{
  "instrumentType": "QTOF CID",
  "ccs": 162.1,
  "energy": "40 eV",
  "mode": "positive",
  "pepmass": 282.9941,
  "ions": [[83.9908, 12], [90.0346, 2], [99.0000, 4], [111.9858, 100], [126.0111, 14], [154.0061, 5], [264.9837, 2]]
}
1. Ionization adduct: [M+H]+
2. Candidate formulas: C11H7ClN2O3S (+0.8 ppm), C11H4ClF5O (-0.9 ppm), C9F6N2O2 (+1.5 ppm), C10H9Cl2FO4 (+2.2 ppm), C8H14Cl2F2S2 (-4.9 ppm); 59 CHNOPSFCl formulas within 10 ppm
3. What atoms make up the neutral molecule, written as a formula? C11H7ClN2O3S
4. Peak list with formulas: 126.0111 C6H5ClN+, 111.9858 C4H2NOS+, 83.9908 C3H2NS+
5. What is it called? 3-chloro-5-(1,3-thiazole-4-amido)benzoic acid
6. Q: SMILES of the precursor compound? O=C(O)c1cc(Cl)cc(NC(=O)c2cscn2)c1
